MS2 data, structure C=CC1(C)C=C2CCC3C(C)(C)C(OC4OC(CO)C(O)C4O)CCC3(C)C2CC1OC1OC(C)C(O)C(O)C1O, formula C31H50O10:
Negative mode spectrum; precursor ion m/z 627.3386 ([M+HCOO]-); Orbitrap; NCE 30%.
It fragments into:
44.998 (1.000)
59.013 (0.110)
101.024 (0.105)
131.035 (0.596)
